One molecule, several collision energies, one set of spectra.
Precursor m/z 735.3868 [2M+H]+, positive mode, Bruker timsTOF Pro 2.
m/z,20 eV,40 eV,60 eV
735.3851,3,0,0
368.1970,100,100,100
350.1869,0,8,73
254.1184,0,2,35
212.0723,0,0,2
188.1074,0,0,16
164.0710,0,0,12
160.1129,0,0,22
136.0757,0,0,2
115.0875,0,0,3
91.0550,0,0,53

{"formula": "C21H25N3O3", "smiles": "n1c(O)cc(C(=O)NC2CCCN(Cc3ccccc3)C2=O)cc1C(C)C", "name": "N-(1-benzyl-2-oxopiperidin-3-yl)-2-hydroxy-6-(propan-2-yl)pyridine-4-carboxamide"}
